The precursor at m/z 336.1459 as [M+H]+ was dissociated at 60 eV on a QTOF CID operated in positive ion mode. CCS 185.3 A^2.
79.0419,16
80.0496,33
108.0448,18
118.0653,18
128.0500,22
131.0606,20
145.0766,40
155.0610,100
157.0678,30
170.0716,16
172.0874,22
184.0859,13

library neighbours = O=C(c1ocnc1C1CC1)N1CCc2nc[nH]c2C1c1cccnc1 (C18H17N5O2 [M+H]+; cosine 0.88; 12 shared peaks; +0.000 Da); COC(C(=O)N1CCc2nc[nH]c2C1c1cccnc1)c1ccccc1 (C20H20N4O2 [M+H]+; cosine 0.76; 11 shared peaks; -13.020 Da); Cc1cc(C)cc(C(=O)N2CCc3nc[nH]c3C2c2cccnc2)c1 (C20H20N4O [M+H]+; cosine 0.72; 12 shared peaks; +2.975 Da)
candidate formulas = C18H17N5O2 (+1.2 ppm), C10H21F4N5OS (-5.0 ppm), C17H21NO6 (+5.2 ppm); 49 CHNOPSFCl formulas within 10 ppm
formula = C18H17N5O2
fragments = 172.0874 C10H10N3+, 155.0610 C10H7N2+, 145.0766 C9H9N2+, 131.0606 C8H7N2+, 80.0496 C5H6N+
smiles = O=C(c1cnc(C2CC2)o1)N1CCc2nc[nH]c2C1c1cccnc1
